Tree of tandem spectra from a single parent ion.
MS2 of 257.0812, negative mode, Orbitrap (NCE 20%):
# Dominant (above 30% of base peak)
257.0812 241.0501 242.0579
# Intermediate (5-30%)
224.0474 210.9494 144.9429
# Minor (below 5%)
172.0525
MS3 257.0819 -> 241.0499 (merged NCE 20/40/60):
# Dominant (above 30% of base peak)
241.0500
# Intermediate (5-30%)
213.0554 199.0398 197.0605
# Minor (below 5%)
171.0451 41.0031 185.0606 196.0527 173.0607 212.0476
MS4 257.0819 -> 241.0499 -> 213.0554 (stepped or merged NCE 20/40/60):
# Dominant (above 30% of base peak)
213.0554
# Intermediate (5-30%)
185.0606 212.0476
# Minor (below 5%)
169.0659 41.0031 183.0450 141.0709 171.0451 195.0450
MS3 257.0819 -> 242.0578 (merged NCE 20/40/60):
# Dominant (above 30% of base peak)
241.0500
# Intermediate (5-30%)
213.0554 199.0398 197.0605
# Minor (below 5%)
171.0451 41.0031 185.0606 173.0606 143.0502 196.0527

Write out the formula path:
C15H13O4- -(CH4)-> C14H9O4- -(CO)-> C13H9O3-
C15H13O4- -(CH3)-> C14H10O4-
- Which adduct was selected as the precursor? [M-H]-
- Which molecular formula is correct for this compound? C15H14O4
- To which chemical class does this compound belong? Phenylpropanoids and polyketides > Stilbenes
- NPClassifier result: Shikimates and Phenylpropanoids / Stilbenoids / Monomeric stilbenes
- Any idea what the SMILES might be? COc1ccc(C=Cc2cc(O)cc(O)c2)cc1O
- Structure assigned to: Rhapontigenin
- Detected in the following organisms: Rheum rhaponticum, Rheum rhabarbarum and 6 more
